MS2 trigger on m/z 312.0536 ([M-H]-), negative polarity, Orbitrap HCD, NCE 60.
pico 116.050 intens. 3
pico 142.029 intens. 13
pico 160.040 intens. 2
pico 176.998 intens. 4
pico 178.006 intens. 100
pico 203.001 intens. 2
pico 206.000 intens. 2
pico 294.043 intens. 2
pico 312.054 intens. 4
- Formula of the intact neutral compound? C16H12ClN3O2
- Precursor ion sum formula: C16H11ClN3O2-
- RDBE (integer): 12
- Translate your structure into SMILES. O=C(NCc1cccnc1)c1c[nH]c2ccc(Cl)cc2c1=O
